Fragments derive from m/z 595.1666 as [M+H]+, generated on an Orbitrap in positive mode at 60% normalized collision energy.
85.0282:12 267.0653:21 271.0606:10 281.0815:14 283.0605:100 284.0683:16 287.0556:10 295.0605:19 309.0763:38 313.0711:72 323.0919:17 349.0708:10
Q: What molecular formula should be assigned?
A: C27H30O15
Q: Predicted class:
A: Flavonoid glycosides
Q: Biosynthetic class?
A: Shikimates and Phenylpropanoids / Flavonoids / Flavones
Q: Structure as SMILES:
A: O=c1cc(-c2ccc(O)cc2)oc2c(C3OC(CO)C(O)C(O)C3OC3OC(CO)C(O)C(O)C3O)c(O)cc(O)c12
